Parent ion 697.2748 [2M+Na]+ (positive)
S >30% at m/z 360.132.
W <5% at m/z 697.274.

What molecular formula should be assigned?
C19H19N3O3
Fragment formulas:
360.132 C19H19N3NaO3+
Instrument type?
Bruker timsTOF Pro 2
Collision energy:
20 eV
CCS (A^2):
256.5
